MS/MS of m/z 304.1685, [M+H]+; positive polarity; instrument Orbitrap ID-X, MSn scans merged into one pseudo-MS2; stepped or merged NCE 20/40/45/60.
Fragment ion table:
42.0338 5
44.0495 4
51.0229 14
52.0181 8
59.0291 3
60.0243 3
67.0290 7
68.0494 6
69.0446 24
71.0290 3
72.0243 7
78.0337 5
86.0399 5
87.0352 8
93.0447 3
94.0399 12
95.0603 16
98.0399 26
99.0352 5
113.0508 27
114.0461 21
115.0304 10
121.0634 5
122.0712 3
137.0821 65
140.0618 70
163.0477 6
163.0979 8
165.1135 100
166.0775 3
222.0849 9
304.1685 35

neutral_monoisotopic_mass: 303.1608
Neutral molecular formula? C14H18FN7
Which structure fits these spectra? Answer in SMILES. CCNc1ccnc(N2CCN(c3ncc(F)cn3)CC2)n1
